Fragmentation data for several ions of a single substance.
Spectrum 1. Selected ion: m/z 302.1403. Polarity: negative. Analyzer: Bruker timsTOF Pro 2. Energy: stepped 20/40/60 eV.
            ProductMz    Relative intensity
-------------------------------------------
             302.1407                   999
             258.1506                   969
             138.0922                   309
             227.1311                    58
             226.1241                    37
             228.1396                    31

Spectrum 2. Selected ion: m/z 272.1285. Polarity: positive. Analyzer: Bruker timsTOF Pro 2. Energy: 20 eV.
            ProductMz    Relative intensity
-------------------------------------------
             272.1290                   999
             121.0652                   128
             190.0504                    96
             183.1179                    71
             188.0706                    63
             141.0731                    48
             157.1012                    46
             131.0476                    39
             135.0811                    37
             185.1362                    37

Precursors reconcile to 303.1476 from 302.1403 as [M-H]-, 303.1474 from 272.1285 as [M+H-CH3OH]+.
Question: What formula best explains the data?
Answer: C17H21NO4
Question: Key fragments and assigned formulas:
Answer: from the [M-H]- precursor, 258.1506 C16H20NO2-; 228.1396 C15H18NO-; 226.1241 C15H16NO-; 138.0922 C8H12NO-
Question: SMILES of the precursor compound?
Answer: COCc1cc(NC(=O)C23CCC(CC2)C3)cc(C(=O)O)c1
